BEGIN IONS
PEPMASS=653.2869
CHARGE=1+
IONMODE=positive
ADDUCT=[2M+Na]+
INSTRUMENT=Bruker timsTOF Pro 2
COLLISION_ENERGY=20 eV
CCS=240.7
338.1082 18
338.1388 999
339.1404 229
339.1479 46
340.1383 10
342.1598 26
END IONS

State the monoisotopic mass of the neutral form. 315.1495
Molecular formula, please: C16H18FN5O
